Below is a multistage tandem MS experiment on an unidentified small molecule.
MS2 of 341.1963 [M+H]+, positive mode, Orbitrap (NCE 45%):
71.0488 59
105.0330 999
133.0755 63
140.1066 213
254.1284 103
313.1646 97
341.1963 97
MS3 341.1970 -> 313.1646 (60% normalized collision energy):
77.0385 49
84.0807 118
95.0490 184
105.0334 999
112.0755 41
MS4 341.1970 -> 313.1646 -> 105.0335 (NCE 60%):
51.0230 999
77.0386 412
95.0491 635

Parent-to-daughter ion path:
C19H25N4O2+ -(C2H4)-> C17H21N4O2+ -(C10H16N4O)-> C7H5O+
Based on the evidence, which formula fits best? C19H24N4O2. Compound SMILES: C1(c2[nH]ncc2NC(=O)c2ccccc2)CCCN(C2CCOC2)C1.
